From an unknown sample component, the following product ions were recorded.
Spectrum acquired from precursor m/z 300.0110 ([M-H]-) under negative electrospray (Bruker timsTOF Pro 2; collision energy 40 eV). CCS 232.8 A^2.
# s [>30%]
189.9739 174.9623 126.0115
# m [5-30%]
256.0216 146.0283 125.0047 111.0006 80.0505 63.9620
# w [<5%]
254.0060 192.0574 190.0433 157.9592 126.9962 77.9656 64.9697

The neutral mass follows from [M-H]- as 300.0110 + 1.0073 = 301.0183 Da.
10 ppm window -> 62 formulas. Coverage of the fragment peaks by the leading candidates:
C7H9F2N3O6S +0.9 ppm, 100%
C12H12ClNO4S +2.4 ppm, 100%
C11H12NO5PS +3.0 ppm, 100%
C12H12ClNO4S and C7H9F2N3O6S explain the fragments about equally well. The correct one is C12H12ClNO4S (+2.4 ppm, RDBE 7).
Major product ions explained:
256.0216 C11H11ClNO2S-, loss of carbon dioxide (CO2)
189.9739 C6H5ClNO2S-, loss of C6H6O2
174.9623 C6H4ClO2S-, loss of C6H7NO2
146.0283 C5H8NO2S-, loss of C7H3ClO2
111.0006 C6H4Cl-, loss of C6H7NO4S
80.0505 C5H6N-, loss of C7H5ClO4S
63.9620 O2S-, loss of C12H11ClNO2
Formula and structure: C12H12ClNO4S; O=C(O)c1ccc(Cl)cc1S(=O)(=O)NC1C=CCC1
